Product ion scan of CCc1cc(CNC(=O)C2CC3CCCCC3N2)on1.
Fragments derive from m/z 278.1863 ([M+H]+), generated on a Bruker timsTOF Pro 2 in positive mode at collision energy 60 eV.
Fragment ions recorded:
SMALL, <5%: 95.0861	105.0703	110.0611 | MEDIUM, 5-30%: 77.0388	82.0653	91.0546	107.0861 | LARGE, >30%: 79.0543	81.0701	124.1128
